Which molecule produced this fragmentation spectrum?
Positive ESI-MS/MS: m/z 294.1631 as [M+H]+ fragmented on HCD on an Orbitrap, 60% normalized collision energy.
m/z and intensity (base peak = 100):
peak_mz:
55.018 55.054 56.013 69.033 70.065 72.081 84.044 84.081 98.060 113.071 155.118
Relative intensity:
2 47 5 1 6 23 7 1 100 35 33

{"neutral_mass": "293.1562", "precursor_ion": "C15H24N3OS+", "fragments": "113.071 C5H9N2O+, 98.060 C5H8NO+, 55.054 C4H7+", "diagnostic_ions": "70.065 = pyrrolinium (proline/pyrrolidine immonium)", "formula": "C15H23N3OS", "rdbe": "6", "groups": "tertiary amine; urea; pyrrolidine; thiophene", "smiles": "CC(CNC(=O)N1CCCC1)N1CCc2sccc2C1"}
